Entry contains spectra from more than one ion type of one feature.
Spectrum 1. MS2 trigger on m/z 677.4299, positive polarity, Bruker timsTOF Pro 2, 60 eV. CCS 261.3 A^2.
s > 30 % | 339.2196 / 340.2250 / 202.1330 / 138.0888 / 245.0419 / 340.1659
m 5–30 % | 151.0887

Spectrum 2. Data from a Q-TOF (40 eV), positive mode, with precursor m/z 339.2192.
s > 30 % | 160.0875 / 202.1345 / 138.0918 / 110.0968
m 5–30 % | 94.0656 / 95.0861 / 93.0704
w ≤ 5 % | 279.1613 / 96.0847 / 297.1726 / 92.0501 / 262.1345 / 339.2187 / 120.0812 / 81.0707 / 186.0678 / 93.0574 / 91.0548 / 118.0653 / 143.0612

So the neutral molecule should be 338.2113 from 677.4299 as [2M+H]+, 338.2119 from 339.2192 as [M+H]+.
- Which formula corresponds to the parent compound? C20H26N4O
- Fragment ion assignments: from the [M+H]+ precursor, 202.1345 C12H16N3+, 160.0875 C9H10N3+, 138.0918 C8H12NO+, 110.0968 C7H12N+, 94.0656 C6H8N+
- Translate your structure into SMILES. CC(C)n1nc(-c2ccccc2)cc1NC(=O)C1CC2CCC1NC2
